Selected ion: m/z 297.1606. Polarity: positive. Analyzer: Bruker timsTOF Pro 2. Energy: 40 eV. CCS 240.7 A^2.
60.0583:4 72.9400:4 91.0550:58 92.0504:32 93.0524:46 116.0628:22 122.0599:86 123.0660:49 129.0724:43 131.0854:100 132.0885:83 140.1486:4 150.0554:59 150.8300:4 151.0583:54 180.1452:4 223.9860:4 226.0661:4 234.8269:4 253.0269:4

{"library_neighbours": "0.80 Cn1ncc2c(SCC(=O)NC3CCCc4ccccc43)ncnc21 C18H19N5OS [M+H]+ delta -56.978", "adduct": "[M+H]+", "candidate_formulas": "C18H20N2O2 (+2.9 ppm), C8H18F2N8O2 (+4.2 ppm), C10H24N4O4S (+5.1 ppm), C11H25FN4S2 (+9.6 ppm); 23 CHNOPSFCl formulas within 10 ppm", "formula": "C18H20N2O2", "precursor_ion": "C18H21N2O2+", "fragments": "150.0554 C8H8NO2+; 131.0854 C10H11+; 122.0599 C7H8NO+", "diagnostic_ions": "91.0550 = benzyl/tropylium", "smiles": "Cc1cccn(CC(=O)NC2CCCc3ccccc32)c1=O"}
